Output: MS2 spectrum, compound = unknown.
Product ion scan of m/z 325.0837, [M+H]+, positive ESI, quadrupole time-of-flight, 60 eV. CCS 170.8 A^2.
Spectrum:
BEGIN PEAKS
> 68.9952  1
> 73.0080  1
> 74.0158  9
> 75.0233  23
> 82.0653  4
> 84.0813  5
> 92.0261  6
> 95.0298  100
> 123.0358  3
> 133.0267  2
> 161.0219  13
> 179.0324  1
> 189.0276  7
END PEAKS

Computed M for [M+H]+: 325.0837 - 1.0073 = 324.0764
87 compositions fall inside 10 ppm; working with C12H15F3N2O3S (+2.7 ppm; RDBE 5).
Here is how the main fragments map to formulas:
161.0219 C7H4F3O+, loss of C5H12N2O2S
92.0261 C6H4O+, loss of C6H12F3N2O2S
84.0813 C5H10N+, loss of C7H6F3NO3S
82.0653 C5H8N+, loss of C7H8F3NO3S
75.0233 C6H3+, loss of C6H13F3N2O3S
Which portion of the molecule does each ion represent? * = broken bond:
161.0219 *c1cccc(OC(F)(F)F)c1
92.0261 *Oc1cccc(*)c1
82.0653 *CC1CCCN1*
75.0233 *c1cccc(*)c1
These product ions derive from C(F)(F)(F)Oc1cccc(S(=O)(=O)N2CCCC2CN)c1, molecular formula C12H15F3N2O3S.
Stereochemistry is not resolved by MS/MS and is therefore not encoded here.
